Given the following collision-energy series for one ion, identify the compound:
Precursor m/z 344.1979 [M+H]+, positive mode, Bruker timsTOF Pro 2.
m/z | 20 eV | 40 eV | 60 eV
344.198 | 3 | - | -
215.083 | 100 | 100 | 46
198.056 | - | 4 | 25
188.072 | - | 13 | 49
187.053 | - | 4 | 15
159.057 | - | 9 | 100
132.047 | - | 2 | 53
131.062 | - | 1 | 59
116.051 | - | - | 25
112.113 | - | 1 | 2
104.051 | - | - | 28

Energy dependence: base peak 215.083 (C12H11N2O2+) at low CE -> 159.057 (C9H7N2O+) at high CE.
Which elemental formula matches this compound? C19H25N3O3
What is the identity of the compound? 1-[({[3-(2,3-dihydro-1,4-benzodioxin-6-yl)-1H-pyrazol-4-yl]methyl}amino)methyl]cyclohexan-1-ol
Report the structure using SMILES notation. OC1(CNCc2c[nH]nc2-c2ccc3c(c2)OCCO3)CCCCC1
